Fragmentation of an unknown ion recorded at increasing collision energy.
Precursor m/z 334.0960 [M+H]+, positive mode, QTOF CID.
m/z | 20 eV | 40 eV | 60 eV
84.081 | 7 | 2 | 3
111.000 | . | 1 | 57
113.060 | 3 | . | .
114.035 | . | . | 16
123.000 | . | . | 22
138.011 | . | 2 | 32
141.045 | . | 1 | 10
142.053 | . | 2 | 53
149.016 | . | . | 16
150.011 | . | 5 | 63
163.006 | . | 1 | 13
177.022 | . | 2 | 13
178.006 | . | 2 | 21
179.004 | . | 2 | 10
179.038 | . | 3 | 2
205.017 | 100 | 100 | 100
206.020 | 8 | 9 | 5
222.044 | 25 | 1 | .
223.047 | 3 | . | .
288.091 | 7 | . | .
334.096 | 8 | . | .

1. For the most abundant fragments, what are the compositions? 222.044 C10H9ClN3O+, 205.017 C10H6ClN2O+, 177.022 C9H6ClN2+, 142.053 C9H6N2+, 141.045 C9H5N2+, 111.000 C6H4Cl+
2. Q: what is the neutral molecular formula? C16H16ClN3O3
3. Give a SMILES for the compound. CC(NC(=O)c1cnn(-c2cccc(Cl)c2)c1)(C(=O)O)C1CC1
